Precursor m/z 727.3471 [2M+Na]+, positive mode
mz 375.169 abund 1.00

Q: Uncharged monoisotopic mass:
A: 352.1787
Q: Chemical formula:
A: C21H24N2O3
Q: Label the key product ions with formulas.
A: 375.169 C21H24N2NaO3+
Q: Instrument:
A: Bruker timsTOF Pro 2
Q: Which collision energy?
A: 20 eV
Q: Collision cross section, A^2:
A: 256.3
